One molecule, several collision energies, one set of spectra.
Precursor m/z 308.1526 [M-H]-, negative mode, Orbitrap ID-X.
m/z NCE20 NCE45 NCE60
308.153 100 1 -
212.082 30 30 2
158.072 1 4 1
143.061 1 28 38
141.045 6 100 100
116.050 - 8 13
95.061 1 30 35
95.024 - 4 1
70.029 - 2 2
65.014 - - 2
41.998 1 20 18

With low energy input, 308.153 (C17H18N5O-) is the prominent product ion; with high energy input, 141.045 (C9H5N2-) is.
Fragments: 212.082 C12H10N3O-, 143.061 C9H7N2-, 141.045 C9H5N2-, 116.050 C8H6N-, 95.061 C5H7N2-, 41.998 CNO-
Formula: C17H19N5O
Smiles: c1cccc2[nH]cc(C=NNC(=O)CCn3nc(C)cc3C)c12
Name: 3-(3,5-dimethyl-1H-pyrazol-1-yl)-N'-(1H-indol-3-ylmethylene)propanohydrazide
